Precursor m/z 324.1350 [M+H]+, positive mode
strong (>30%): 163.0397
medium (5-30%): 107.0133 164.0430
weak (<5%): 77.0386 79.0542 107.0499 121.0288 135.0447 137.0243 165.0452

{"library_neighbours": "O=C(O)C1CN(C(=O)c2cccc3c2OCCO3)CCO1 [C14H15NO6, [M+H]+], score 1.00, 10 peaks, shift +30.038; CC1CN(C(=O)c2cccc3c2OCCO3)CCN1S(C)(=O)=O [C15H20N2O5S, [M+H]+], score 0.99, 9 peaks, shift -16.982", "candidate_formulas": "C11H22F4NO3P (+1.2 ppm), C18H17N3O3 (+2.3 ppm), C16H19F2N3S (+2.9 ppm), C12H19F2N3O5 (-4.8 ppm), C11H22N3O6P (+9.6 ppm); 43 CHNOPSFCl formulas within 10 ppm", "formula": "C18H17N3O3", "fragments": "163.0397 C9H7O3+, 135.0447 C8H7O2+, 107.0133 C6H3O2+", "smiles": "N#CCCN(Cc1ccccn1)C(=O)c1cccc2c1OCCO2", "name": "N-(2-cyanoethyl)-N-[(pyridin-2-yl)methyl]-2,3-dihydro-1,4-benzodioxine-5-carboxamide", "instrument": "Bruker timsTOF Pro 2", "collision_energy": "40 eV", "ccs": "171.6"}
